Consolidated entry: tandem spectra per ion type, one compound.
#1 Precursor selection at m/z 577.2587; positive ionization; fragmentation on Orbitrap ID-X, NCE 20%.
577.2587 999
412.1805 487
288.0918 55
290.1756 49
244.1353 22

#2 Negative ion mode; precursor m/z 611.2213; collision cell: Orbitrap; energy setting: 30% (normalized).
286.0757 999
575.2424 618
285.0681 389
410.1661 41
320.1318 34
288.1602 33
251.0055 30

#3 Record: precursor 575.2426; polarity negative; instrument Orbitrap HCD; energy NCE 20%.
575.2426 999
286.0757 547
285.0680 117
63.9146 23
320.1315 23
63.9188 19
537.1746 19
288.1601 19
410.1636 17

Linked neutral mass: 576.2514 from 577.2587 as [M+H]+; 576.2519 from 611.2213 as [M+Cl]-; 576.2499 from 575.2426 as [M-H]-
{"formula": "C30H36N6O4S", "fragments": "from the [M-H]- precursor, 286.0757 C13H12N5OS-", "name": "IL-15-IN-1", "smiles": "CCOC(=O)c1cccc(NC(=O)CCCCCCCSc2nnc(Cc3nn(C)c(=O)c4ccccc34)n2C)c1"}
